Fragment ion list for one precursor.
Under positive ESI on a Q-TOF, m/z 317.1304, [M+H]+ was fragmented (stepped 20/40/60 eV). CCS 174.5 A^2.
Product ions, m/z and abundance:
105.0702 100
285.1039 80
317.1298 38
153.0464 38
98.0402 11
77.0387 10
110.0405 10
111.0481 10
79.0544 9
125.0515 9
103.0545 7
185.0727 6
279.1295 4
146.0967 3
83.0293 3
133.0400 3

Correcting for [M+H]+, the parent compound comes out at 317.1304 - 1.0073 = 316.1231 Da.
53 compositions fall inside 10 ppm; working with C17H17FN2O3 (+2.5 ppm; RDBE 10).
Subformula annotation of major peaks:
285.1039 C16H14FN2O2+, loss of methanol (CH4O)
153.0464 C7H6FN2O+, loss of C10H12O2
125.0515 C6H6FN2+, loss of C11H12O3
111.0481 C6H6FN+, loss of C11H12NO3
110.0405 C6H5FN+, loss of C11H13NO3
105.0702 C8H9+, loss of C9H9FN2O3
103.0545 C8H7+, loss of C9H11FN2O3
79.0544 C6H7+, loss of C11H11FN2O3
77.0387 C6H5+, loss of C11H13FN2O3; phenyl
Compound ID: methyl N-{2-fluoro-5-[2-(2-methylphenyl)acetamido]phenyl}carbamate; molecular formula C17H17FN2O3; SMILES COC(=O)Nc1cc(NC(=O)Cc2ccccc2C)ccc1F
